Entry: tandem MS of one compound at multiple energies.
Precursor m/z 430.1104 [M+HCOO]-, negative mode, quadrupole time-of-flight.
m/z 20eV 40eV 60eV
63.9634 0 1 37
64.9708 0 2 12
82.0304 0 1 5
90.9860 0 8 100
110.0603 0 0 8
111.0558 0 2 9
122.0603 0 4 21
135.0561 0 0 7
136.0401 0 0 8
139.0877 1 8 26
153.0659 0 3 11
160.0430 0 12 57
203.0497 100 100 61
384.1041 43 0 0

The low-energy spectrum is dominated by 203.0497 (C7H11N2O3S-), the high-energy spectrum by 90.9860 (C2H3O2S-).
Assigned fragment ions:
384.1041 C16H19FN3O5S-; 203.0497 C7H11N2O3S-; 160.0430 C6H10NO2S-; 153.0659 C7H9N2O2-; 139.0877 C7H11N2O-; 122.0603 C7H8NO-; 90.9860 C2H3O2S-; 64.9708 HO2S-
Anyone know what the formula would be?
C16H20FN3O5S
Canonical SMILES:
COc1ccc(CNC(=O)N2CC3(C2)C(C(N)=O)CCS3(=O)=O)c(F)c1
